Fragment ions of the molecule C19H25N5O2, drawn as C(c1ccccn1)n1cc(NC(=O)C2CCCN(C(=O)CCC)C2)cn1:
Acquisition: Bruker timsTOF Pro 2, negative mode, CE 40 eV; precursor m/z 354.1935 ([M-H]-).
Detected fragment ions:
[81.034, 12] "C5H5O-"
[108.021, 100] "C4H2N3O-"
[112.077, 5] "C6H10NO-"
[192.101, 75]
[284.152, 65] "C15H18N5O-"
